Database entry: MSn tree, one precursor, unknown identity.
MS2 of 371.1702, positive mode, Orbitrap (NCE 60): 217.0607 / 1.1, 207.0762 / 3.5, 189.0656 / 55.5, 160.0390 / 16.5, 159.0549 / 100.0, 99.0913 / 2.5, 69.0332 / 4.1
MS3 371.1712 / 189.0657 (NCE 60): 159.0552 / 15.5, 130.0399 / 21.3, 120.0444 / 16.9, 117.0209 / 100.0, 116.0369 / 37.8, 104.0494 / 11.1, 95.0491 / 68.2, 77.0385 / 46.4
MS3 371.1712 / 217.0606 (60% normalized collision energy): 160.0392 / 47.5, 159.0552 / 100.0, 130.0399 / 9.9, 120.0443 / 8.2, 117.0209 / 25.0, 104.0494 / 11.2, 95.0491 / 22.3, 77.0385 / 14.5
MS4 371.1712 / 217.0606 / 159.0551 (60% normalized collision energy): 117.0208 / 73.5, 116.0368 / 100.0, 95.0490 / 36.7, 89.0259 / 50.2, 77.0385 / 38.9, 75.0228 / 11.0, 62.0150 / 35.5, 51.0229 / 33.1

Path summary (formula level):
C19H23N4O4+, minus C9H14N2O2 gives C10H9N2O2+
C19H23N4O4+, minus C8H14N2O gives C11H9N2O3+, minus C2H2O2 gives C9H7N2O+
{"adduct": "[M+H]+", "formula": "C19H22N4O4", "smiles": "COc1ccc2c(=O)n(CC(=O)N3CCN(C(=O)C4CC4)CC3)cnc2c1"}
